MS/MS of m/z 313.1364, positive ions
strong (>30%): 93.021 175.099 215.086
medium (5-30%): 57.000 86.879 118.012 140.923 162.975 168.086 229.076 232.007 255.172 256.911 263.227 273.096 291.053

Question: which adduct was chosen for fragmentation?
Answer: [M+H]+
Question: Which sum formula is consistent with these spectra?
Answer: C15H18F2N2O3
Question: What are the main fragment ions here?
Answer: 93.021 C5H3NO+
Question: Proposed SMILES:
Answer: O=C(c1cccc(OCC(F)F)n1)N1CCOCC1C1CC1
Question: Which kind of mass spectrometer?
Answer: Bruker timsTOF Pro 2
Question: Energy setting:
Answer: stepped 20/40/60 eV
Question: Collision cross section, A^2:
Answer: 240.6
